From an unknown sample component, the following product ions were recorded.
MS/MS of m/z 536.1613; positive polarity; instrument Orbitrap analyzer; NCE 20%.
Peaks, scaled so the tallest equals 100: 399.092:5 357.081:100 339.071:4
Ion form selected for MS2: [M+NH4]+
So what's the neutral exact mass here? 518.1272
Which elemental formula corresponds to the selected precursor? C21H30NO15+
Fragment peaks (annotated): 399.092 C17H19O11+, 357.081 C15H17O10+, 339.071 C15H15O9+
Give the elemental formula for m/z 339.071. C15H15O9+
The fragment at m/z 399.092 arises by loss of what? C4H11NO4
What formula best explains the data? C21H26O15
Total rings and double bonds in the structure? 9
Structural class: Coumarin glycosides
Contained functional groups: phenol; alcohol; glycoside; benzene ring
Inferred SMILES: C1(O)C(CO)OC(Oc2c(O)c(C3OC(CO)C(O)C(O)C3O)c(O)c3ccc(=O)oc23)C(O)C1O
